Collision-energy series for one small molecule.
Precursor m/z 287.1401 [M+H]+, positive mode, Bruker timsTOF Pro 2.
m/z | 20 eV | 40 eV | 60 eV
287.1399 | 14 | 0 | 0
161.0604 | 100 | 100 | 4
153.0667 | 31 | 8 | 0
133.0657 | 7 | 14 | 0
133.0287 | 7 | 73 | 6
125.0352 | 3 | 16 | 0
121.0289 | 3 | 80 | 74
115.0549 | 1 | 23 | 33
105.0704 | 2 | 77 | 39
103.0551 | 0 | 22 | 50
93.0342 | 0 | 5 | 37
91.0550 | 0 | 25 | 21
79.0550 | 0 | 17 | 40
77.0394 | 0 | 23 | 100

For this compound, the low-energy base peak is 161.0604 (C10H9O2+) and the high-energy base peak is 77.0394 (C6H5+).
1. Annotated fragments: 161.0604 C10H9O2+; 153.0667 C7H9N2O2+; 133.0657 C9H9O+; 133.0287 C8H5O2+; 125.0352 C5H5N2O2+; 121.0289 C7H5O2+; 115.0549 C9H7+; 105.0704 C8H9+
2. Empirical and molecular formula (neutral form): C16H18N2O3
3. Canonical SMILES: C=CCOc1ccccc1C(=O)N1CCC(O)(CC#N)C1
